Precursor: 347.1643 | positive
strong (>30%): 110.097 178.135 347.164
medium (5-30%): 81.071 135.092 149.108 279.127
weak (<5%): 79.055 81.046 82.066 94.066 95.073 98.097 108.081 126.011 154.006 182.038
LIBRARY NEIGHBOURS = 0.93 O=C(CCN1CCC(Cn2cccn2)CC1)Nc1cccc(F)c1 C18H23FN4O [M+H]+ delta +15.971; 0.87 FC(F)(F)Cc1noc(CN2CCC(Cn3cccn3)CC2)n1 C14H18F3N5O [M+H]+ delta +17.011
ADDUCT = [M+H]+
FORMULA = C18H23ClN4O
SMILES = n1(CC2CCN(CCC(=O)Nc3ccccc3Cl)CC2)cccn1
INSTRUMENT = Bruker timsTOF Pro 2
COLLISION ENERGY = 20/40/60 eV combined
CCS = 187.1
